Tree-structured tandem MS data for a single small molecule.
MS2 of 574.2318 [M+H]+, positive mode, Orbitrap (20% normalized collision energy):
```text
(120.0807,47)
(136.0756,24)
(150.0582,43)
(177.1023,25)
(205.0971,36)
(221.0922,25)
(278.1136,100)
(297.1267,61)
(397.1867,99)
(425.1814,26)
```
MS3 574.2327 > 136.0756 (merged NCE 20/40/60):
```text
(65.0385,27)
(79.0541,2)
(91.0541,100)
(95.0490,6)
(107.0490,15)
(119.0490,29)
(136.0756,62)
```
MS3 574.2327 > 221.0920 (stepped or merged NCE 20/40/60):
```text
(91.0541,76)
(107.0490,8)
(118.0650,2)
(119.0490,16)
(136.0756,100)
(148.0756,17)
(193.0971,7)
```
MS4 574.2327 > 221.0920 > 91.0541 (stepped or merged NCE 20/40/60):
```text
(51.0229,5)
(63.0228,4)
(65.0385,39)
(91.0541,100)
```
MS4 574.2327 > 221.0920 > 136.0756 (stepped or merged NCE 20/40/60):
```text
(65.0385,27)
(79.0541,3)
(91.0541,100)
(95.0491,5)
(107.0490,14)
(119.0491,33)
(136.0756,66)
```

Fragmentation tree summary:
C27H36N5O7S+ -(C19H26N4O6S)-> C8H10NO+
C27H36N5O7S+ -(C16H23N3O4S)-> C11H13N2O3+ -(C4H6N2O3)-> C7H7+
C27H36N5O7S+ -(C16H23N3O4S)-> C11H13N2O3+ -(C3H3NO2)-> C8H10NO+
- Molecular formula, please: C27H35N5O7S
- Can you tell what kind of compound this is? Carboxylic acids and derivatives / Amino acids, peptides, and analogues
- Biosynthetic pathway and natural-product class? Amino acids and Peptides; Small peptides
- SMILES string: CSCCC(NC(=O)C(Cc1ccccc1)NC(=O)CNC(=O)CNC(=O)C(N)Cc1ccc(O)cc1)C(=O)O
- Record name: MET-enkephalin
